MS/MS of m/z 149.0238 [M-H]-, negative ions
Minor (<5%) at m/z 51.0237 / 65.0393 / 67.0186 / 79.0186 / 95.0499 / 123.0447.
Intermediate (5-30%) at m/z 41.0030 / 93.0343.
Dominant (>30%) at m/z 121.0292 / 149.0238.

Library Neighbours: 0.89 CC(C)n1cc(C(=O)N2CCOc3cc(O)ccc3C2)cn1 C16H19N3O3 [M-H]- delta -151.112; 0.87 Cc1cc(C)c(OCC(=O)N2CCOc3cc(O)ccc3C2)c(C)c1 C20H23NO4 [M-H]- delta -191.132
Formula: C8H6O3
Precursor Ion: C8H5O3-
Fragments: 121.0292 C7H5O2-; 93.0343 C6H5O-; 41.0030 C2HO-
Rdbe: 6
Class: Organoheterocyclic compounds / Benzofurans
Name: 6-hydroxybenzofuran-3(2H)-one
Smiles: c1cc(O)cc2c1C(=O)CO2
Instrument: Orbitrap ID-X, MSn scans merged into one pseudo-MS2
Collision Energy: NCE 20/40/45/60 merged
